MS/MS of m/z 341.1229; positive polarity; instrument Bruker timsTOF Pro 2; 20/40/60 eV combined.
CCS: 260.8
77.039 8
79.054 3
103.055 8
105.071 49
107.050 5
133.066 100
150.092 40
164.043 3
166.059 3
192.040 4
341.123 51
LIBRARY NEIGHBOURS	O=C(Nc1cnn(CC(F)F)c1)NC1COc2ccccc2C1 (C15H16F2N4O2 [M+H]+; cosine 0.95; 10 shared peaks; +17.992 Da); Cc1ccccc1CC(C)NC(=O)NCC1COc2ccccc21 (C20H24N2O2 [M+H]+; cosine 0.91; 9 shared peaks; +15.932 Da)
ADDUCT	[M+H]+
NEUTRAL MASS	340.1147
FORMULA	C15H15F3N4O2
SMILES	O=C(Nc1cnn(CC(F)(F)F)c1)NC1COc2ccccc2C1
